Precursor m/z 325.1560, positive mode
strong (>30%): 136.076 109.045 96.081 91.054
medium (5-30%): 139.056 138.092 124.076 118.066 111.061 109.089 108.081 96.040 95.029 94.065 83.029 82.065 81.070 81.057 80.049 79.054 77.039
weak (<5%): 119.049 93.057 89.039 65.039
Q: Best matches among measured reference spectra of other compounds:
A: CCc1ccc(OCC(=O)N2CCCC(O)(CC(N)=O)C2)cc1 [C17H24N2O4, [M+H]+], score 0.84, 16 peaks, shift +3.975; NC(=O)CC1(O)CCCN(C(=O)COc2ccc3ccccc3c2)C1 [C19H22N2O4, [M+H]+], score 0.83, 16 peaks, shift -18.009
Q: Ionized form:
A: [M+H]+
Q: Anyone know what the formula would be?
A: C16H21FN2O4
Q: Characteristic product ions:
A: 109.045 = fluorobenzyl
Q: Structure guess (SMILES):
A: c1(F)ccc(C)cc1OCC(=O)N1CCCC(O)(CC(N)=O)C1
Q: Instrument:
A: Bruker timsTOF Pro 2
Q: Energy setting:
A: 60 eV
Q: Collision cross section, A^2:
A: 173.5
